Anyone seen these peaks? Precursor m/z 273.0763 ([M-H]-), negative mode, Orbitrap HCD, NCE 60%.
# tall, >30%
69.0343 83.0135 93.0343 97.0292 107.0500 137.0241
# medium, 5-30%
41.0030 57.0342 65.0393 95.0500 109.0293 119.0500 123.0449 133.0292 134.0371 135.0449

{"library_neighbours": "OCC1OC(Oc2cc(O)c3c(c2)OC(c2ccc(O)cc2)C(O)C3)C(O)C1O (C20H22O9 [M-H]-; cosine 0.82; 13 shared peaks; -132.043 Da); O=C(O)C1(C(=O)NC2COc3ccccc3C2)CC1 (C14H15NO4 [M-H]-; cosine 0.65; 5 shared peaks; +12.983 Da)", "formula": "C15H14O5", "fragments": "137.0241 C7H5O3-, 134.0371 C8H6O2-, 123.0449 C7H7O2-, 119.0500 C8H7O-, 107.0500 C7H7O-, 97.0292 C5H5O2-, 93.0343 C6H5O-, 41.0030 C2HO-", "np_class": "Shikimates and Phenylpropanoids > Flavonoids > Flavan-3-ols", "name": "(+)-Afzelechin", "smiles": "Oc1ccc(C2Oc3cc(O)cc(O)c3CC2O)cc1", "reported_from": "Prunus persica, Cassia fistula, Camellia sinensis and others"}
